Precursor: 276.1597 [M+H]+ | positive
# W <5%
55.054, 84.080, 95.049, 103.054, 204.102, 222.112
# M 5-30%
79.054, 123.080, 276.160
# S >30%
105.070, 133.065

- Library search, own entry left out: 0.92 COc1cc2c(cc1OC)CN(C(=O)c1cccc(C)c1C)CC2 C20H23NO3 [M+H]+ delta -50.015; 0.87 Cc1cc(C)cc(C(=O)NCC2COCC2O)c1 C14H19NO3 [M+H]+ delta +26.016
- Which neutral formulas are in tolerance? C16H21NO3 (+1.0 ppm), C9H21N7OS (-1.5 ppm), C14H23F2NS (+1.8 ppm), C13H22FNO4 (-3.1 ppm), C10H22N5O2P (+4.8 ppm); 6 CHNOPSFCl formulas within 5 ppm
- What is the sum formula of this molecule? C16H21NO3
- Please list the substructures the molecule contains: carboxylic acid; amide; benzene ring
- Which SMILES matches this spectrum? Cc1ccc(C(=O)N(CCC(=O)O)CC2CC2)cc1C
- Which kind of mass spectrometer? Orbitrap ID-X
- CE: stepped or merged NCE 20/30/60
